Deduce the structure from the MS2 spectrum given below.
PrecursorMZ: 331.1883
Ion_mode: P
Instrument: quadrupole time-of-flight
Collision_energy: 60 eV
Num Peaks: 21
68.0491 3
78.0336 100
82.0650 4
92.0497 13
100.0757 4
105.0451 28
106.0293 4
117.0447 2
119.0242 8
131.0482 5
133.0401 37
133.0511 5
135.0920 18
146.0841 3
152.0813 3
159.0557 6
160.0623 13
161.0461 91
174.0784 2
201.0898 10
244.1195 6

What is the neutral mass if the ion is [M+H]+? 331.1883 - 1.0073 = 330.1810 Da.
Entry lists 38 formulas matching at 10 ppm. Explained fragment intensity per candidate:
C13H23FN6O3 -1.6 ppm, 54%
C16H22N6O2 +1.8 ppm, 100%
C16H30N2OS2 +3.2 ppm, 65%
C11H23ClN10 +4.4 ppm, 89%
C14H21F3N6 +9.2 ppm, 55%
Most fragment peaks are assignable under C16H22N6O2, so it is kept (+1.8 ppm, RDBE 9).
Interpretation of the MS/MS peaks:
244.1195 C12H14N5O+, loss of morpholine (C4H9NO)
161.0461 C7H5N4O+, loss of C9H18N2O
160.0623 C7H6N5+, loss of C9H17NO2
135.0920 C8H11N2+, loss of C8H12N4O2
133.0511 C6H5N4+, loss of C10H18N2O2
106.0293 C6H4NO+, loss of C10H19N5O
105.0451 C6H5N2+, loss of C10H18N4O2
92.0497 C6H6N+, loss of C10H17N5O2
78.0336 C5H4N+, loss of C11H19N5O2
Cleaved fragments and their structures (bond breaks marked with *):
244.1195 *CC1CCCN1C(=O)c1ccnc2c1nnn2C
161.0461 *C(=O)c1ccnc2c1nnn2C
133.0511 *c1ccnc2c1nnn2C
Compound: Cn1nnc2c(C(=O)N3CCCC3CN3CCOCC3)ccnc21; Formula: C16H22N6O2
